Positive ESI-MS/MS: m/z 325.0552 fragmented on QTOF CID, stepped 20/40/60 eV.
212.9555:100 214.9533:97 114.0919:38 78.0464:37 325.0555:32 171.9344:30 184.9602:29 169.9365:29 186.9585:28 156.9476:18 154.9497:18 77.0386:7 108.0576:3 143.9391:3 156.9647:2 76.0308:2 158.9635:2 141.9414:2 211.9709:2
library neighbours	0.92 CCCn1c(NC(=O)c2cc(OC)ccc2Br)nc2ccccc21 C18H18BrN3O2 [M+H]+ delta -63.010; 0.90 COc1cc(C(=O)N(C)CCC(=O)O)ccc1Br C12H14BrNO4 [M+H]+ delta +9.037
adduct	[M+H]+
neutral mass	324.0473
formula	C14H17BrN2O2
precursor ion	C14H18BrN2O2+
diagnostic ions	77.0386 = phenyl
smiles	C(#N)CC(C)(C)CNC(=O)c1cc(OC)ccc1Br
